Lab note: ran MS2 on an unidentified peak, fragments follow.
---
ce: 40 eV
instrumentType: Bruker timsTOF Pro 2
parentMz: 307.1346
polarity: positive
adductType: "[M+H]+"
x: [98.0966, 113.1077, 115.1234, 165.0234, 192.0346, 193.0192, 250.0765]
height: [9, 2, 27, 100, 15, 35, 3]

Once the [M+H]+ adduct is accounted for, M = 307.1346 - 1.0073 = 306.1273 Da.
formula_candidates=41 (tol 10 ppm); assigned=C13H18N6OS; error=+3.4 ppm; rdbe=8
Going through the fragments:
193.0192 C7H5N4OS+, loss of C6H14N2
192.0346 C7H6N5S+, loss of C6H13NO
165.0234 C6H5N4S+, loss of C7H14N2O
115.1234 C6H15N2+, loss of C7H4N4OS
98.0966 C6H12N+, loss of C7H7N5OS
Substructure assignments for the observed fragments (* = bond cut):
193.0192 *C(=O)Cc1csc(-c2nnc[nH]2)n1
165.0234 *Cc1csc(-c2nnc[nH]2)n1
115.1234 *N1CC(C)NC(C)C1
98.0966 *CC(C)NC(C)C*
Conclusion: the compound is CC1CN(C(=O)Cc2csc(-c3nnc[nH]3)n2)CC(C)N1, formula C13H18N6OS.
Other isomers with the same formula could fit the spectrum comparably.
